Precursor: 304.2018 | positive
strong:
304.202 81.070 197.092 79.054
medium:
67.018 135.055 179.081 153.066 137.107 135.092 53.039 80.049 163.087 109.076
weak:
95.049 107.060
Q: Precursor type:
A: [M+H]+
Q: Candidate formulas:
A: C17H25N3O2 (-0.5 ppm), C10H25N9S (-2.8 ppm), C12H25F4N3O (+3.8 ppm), C14H26FN3O3 (-4.3 ppm); 6 CHNOPSFCl formulas within 5 ppm
Q: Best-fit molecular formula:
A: C17H25N3O2
Q: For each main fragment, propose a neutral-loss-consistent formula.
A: 179.081 C9H11N2O2+, 137.107 C8H13N2+, 135.092 C8H11N2+, 135.055 C7H7N2O+, 81.070 C6H9+, 79.054 C6H7+, 67.018 C4H3O+, 53.039 C4H5+
Q: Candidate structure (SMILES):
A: CCn1nc2c(c1C(=O)NCC=CC1CC1)CC(C)OC2C
Q: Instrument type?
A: Orbitrap ID-X, MSn scans merged into one pseudo-MS2
Q: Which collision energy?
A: stepped or merged NCE 20/40/45/60
